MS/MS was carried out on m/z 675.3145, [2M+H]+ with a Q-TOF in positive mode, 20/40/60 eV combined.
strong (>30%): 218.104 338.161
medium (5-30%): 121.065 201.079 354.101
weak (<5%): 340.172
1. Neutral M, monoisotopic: 337.1539
2. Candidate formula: C18H19N5O2
3. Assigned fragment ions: 338.161 C18H20N5O2+, 218.104 C10H12N5O+, 201.079 C10H9N4O+, 121.065 C8H9O+
4. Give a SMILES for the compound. CC(NC(=O)Nc1cnn(Cc2ccccn2)c1)c1cccc(O)c1
5. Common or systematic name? 1-[1-(3-hydroxyphenyl)ethyl]-3-{1-[(pyridin-2-yl)methyl]-1H-pyrazol-4-yl}urea
